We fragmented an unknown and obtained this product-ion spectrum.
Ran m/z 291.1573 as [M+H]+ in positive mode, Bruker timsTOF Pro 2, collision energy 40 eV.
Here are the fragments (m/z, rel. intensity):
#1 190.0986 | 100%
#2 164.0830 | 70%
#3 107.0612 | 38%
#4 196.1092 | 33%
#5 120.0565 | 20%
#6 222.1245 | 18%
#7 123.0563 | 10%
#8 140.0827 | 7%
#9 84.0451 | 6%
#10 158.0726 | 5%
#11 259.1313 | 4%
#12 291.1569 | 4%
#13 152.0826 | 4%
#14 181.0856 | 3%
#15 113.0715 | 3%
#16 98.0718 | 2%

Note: [M+H]+ assumed; M = 291.1573 - 1.0073 = 290.1500 Da.
10 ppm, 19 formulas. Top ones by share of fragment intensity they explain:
C13H18N6O2 +3.1 ppm, 100%
C8H19ClN10 +6.0 ppm, 92%
C17H22O4 -6.2 ppm, 82%
C8H16F2N10 -9.4 ppm, 82%
Discriminating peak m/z 259.1313: C13H18N6O2 explains as C12H15N6O+; C8H19ClN10 has no candidate.
C13H18N6O2 was retained as the molecular formula: +3.1 ppm, RDBE 8, best fragment agreement.
Fragment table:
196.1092 C9H14N3O2+, loss of C4H5N3
190.0986 C10H12N3O+, loss of C3H7N3O
164.0830 C8H10N3O+, loss of C5H9N3O
120.0565 C6H6N3+, loss of C7H13N3O2
107.0612 C6H7N2+, loss of C7H12N4O2
Which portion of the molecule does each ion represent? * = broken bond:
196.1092 *C(CN(*)c1nc(C)cc(OC)n1)OC
The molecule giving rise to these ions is COc1cc(C)nc(N2CC(OC)CC2c2ncn[nH]2)n1 (C13H18N6O2).
